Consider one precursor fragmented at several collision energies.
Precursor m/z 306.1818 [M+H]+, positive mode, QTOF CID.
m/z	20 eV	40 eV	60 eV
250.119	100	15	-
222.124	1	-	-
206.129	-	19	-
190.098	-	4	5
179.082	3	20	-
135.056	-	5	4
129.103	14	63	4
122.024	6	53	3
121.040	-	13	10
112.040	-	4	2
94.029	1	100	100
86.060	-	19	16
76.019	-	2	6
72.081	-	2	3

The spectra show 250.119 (C12H16N3O3+) as the strongest signal at low energy, with 94.029 (C5H4NO+) taking its place at high energy.
1. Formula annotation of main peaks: 250.119 C12H16N3O3+; 206.129 C11H16N3O+; 179.082 C9H11N2O2+; 129.103 C6H13N2O+; 122.024 C6H4NO2+; 121.040 C6H5N2O+; 94.029 C5H4NO+; 86.060 C4H8NO+
2. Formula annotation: C16H23N3O3
3. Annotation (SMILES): CC1CN(C)C(=O)CN1C(=O)c1ccc(OC(C)(C)C)cn1
